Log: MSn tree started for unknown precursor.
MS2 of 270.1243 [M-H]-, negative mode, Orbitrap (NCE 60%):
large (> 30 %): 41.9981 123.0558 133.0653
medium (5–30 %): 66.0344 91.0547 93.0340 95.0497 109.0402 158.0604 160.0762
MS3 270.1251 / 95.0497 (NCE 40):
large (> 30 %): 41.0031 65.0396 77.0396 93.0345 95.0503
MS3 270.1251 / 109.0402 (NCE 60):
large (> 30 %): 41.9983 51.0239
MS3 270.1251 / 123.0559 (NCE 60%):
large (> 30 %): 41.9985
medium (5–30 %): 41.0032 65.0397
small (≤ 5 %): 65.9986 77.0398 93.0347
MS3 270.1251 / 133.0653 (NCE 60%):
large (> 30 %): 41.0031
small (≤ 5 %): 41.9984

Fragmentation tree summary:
C15H16N3O2-, minus C10H11NO gives C5H5N2O-
C15H16N3O2-, minus C9H9NO gives C6H7N2O-
C15H16N3O2-, minus C6H7N3O gives C9H9O-
Formula: C15H17N3O2
Smiles: Cc1ccc(C(=O)N2CCC(c3cc(O)[nH]n3)C2)cc1
